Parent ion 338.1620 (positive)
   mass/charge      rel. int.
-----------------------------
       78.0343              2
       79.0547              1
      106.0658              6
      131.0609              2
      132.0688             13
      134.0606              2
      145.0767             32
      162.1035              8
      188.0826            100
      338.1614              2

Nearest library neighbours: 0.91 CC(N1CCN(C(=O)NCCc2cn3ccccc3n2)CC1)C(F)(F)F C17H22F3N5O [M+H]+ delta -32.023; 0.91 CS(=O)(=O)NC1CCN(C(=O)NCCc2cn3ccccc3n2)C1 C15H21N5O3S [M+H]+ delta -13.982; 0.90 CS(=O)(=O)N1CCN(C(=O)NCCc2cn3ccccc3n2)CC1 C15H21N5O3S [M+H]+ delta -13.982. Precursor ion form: [M+H]+. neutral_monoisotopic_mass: 337.1539. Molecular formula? C18H19N5O2. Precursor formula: C18H20N5O2+. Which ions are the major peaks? 188.0826 C10H10N3O+; 162.1035 C9H12N3+; 145.0767 C9H9N2+; 132.0688 C8H8N2+; 106.0658 C7H8N+. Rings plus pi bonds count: 12. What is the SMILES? C(NC(=O)NCCc1cn2ccccc2n1)(C(N)=O)c1ccccc1. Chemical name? 2-{[(2-{imidazo[1,2-a]pyridin-2-yl}ethyl)carbamoyl]amino}-2-phenylacetamide. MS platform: Bruker timsTOF Pro 2. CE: 20/40/60 eV combined. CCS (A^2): 178.1.
